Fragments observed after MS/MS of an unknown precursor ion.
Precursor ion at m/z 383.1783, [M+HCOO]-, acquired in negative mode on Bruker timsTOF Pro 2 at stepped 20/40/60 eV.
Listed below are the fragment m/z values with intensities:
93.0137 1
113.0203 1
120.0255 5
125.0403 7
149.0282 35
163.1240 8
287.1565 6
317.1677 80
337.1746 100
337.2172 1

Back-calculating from [M+HCOO]-, 383.1783 - 44.9982 yields a neutral mass of 338.1801 Da.
Mass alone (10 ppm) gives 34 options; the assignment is C18H24F2N2O2, error -1.4 ppm, RDBE 7.
Top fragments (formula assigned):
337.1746 C18H23F2N2O2-, loss of formic acid from the adduct (CH2O2)
287.1565 C17H20FN2O-, loss of C2H5FO3
163.1240 C10H15N2-, loss of C9H10F2O4
149.0282 C8H4FNO-, loss of C11H21FNO3
120.0255 C7H3FN-, loss of C12H22FNO4
Our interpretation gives (2R,3R)-N-[(2,4-difluorophenyl)methyl]-2-[(piperidin-4-yl)methyl]oxolane-3-carboxamide (C18H24F2N2O2): O=C(NCc1ccc(F)cc1F)C1CCOC1CC1CCNCC1
